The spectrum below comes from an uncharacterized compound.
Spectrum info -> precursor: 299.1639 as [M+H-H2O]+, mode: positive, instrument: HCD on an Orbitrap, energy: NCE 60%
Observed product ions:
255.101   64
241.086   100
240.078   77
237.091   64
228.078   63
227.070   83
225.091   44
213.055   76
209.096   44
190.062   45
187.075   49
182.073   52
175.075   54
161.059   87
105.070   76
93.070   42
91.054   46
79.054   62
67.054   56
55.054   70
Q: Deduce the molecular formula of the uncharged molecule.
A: C19H24O4
Q: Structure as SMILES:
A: CCC(C)C=C(C)C=CC(=O)Cc1cc(O)c(C)c(O)c1C=O
Q: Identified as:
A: 6-[(3E,5E,7S)-5,7-dimethyl-2-oxonona-3,5-dienyl]-2,4-dihydroxy-3-methylbenzaldehyde
